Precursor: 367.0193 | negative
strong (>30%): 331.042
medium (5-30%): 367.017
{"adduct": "[M+Cl]-", "neutral_mass": "332.0499", "candidate_formulas": "C15H13ClN4OS (+0.1 ppm), C12H16N2O5S2 (-0.5 ppm), C13H6F6N4 (+0.7 ppm), C11H18ClFO6S (+0.7 ppm), C14H17ClO5S (+4.1 ppm); 50 CHNOPSFCl formulas within 5 ppm", "formula": "C15H13ClN4OS", "fragments": "331.042 C15H12ClN4OS-", "neutral_losses": "ClH (hydrogen chloride) to 331.042", "smiles": "Cn1nc(-c2ccncc2)cc1CNC(=O)c1ccc(Cl)s1", "instrument": "Orbitrap ID-X", "collision_energy": "NCE 15%"}
